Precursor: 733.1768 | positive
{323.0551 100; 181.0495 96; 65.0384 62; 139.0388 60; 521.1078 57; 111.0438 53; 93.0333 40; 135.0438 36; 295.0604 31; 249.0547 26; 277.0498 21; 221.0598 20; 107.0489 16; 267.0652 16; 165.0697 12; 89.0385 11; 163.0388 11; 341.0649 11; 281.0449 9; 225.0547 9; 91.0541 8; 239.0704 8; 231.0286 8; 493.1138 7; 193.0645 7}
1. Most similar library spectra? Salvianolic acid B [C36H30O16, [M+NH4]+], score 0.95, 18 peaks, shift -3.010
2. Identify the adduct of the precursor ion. [M+H]+
3. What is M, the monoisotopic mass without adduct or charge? 732.1690
4. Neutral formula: C37H32O16
5. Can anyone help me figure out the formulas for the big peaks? 521.1078 C27H21O11+, 323.0551 C18H11O6+, 181.0495 C9H9O4+, 139.0388 C7H7O3+, 135.0438 C8H7O2+, 111.0438 C6H7O2+, 93.0333 C6H5O+, 65.0384 C5H5+
6. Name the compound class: 2-arylbenzofuran flavonoids
7. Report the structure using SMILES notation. COC(=O)C(Cc1ccc(O)c(O)c1)OC(=O)C1c2c(C=CC(=O)OC(Cc3ccc(O)c(O)c3)C(=O)O)ccc(O)c2OC1c1ccc(O)c(O)c1
8. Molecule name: 9''-Methyl salvianolate B
9. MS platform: Orbitrap ID-X, MSn scans merged into one pseudo-MS2
10. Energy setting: stepped or merged NCE 15/20/40/60
